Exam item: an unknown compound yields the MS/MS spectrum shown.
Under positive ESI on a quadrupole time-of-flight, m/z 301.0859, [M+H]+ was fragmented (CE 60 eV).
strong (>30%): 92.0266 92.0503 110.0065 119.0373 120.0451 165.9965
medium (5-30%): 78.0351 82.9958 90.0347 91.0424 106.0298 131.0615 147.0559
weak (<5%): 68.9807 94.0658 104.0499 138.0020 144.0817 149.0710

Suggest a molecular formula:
C12H16N2O5S
Which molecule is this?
2-{[2-(propane-1-sulfonamido)phenyl]formamido}acetic acid
2D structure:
C(NC(=O)c1ccccc1NS(=O)(=O)CCC)C(=O)O
